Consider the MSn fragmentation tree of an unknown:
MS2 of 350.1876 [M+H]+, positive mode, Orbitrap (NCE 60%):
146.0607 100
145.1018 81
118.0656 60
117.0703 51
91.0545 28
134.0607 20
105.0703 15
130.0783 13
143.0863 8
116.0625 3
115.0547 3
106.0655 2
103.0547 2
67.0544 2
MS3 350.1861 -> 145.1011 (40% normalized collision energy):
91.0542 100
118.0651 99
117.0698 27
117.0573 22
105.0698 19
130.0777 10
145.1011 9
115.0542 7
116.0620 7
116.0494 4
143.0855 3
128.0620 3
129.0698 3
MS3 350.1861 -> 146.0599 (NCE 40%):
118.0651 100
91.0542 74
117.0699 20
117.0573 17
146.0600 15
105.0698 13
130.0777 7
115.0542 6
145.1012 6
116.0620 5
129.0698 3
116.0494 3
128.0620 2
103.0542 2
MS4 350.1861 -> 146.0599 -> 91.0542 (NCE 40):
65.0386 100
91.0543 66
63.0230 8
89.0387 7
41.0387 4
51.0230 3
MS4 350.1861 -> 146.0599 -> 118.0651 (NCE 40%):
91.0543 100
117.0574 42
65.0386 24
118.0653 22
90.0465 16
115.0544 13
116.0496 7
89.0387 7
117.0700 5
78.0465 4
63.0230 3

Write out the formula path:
C21H24N3O2+ -(C10H11N3O2)-> C11H13+
C21H24N3O2+ -(C12H16N2O)-> C9H8NO+ -(C2HNO)-> C7H7+
C21H24N3O2+ -(C12H16N2O)-> C9H8NO+ -(CO)-> C8H8N+
1. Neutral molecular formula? C21H23N3O2
2. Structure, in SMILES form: O=C1Cc2cc(CNC(=O)NC3CCCCc4ccccc43)ccc2N1
